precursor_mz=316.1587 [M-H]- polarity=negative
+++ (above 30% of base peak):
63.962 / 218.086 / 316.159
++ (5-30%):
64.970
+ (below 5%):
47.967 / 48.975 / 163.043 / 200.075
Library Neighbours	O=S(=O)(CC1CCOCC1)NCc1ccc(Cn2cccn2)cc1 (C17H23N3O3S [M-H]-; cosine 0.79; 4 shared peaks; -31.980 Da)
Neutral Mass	317.1661
Formula	C15H27NO4S
Rdbe	3
Smiles	O=S(=O)(CCC1CCOC1)NC1CCCC12CCOCC2
Instrument	Orbitrap ID-X, MSn scans merged into one pseudo-MS2
Collision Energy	NCE 20/40/45/60 merged
